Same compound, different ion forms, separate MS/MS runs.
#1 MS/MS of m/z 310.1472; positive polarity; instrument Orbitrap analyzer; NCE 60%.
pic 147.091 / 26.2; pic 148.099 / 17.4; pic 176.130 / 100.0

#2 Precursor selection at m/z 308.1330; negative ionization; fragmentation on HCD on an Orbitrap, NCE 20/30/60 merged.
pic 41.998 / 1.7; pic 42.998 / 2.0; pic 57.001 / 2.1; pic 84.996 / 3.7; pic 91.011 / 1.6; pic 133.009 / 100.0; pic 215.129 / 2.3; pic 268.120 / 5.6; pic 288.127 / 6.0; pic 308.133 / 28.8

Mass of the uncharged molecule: 309.1399 from 310.1472 as [M+H]+; 309.1403 from 308.1330 as [M-H]-.
formula: C14H17F2N5O
fragments: from the [M-H]- precursor, 288.127 C14H15FN5O-; 268.120 C14H14N5O-; 84.996 C3FNO-
smiles: c1(C(F)F)nnc(NCc2cc(C)nc(N3CCCC3)c2)o1
